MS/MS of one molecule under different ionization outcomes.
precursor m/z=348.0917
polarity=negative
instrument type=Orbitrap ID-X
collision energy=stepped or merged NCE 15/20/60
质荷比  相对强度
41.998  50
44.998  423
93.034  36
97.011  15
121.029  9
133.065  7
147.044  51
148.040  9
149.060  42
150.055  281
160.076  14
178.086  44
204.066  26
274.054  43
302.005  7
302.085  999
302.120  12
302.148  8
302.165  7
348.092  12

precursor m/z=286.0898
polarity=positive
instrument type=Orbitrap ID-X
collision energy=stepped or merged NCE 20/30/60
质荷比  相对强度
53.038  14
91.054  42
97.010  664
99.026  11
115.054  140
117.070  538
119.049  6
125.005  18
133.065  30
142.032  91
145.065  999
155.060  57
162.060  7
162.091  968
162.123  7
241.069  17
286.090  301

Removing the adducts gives 303.0935 from 348.0917 as [M+HCOO]-; 303.0931 from 286.0898 as [M+H-H2O]+.
Formula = C16H17NO3S
Fragments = from the [M+H-H2O]+ precursor, 162.091 C10H12NO+; 145.065 C10H9O+; 117.070 C9H9+; 115.054 C9H7+; 97.010 C5H5S+
Smiles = O=C(Cc1cccs1)NCC1(O)CCOc2ccccc21
